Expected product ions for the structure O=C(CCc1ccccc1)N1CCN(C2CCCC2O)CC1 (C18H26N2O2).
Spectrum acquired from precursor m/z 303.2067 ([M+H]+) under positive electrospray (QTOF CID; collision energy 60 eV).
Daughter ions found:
Major (> 30 %):
91.055 [C7H7+]; 105.071 [C8H9+]
Moderate (5–30 %):
67.055 [C5H7+]; 77.039 [C6H5+]; 79.054 [C6H7+]; 85.077 [C4H9N2+]; 87.092 [C4H11N2+]; 103.055 [C8H7+]; 110.097 [C7H12N+]; 125.108 [C7H13N2+]; 153.140 [C9H17N2+]; 171.150 [C9H19N2O+]
Minor (≤ 5 %):
65.039 [C5H5+]; 70.066 [C4H8N+]; 82.066 [C5H8N+]; 128.108 [C7H14NO+]
Collision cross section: 169.8
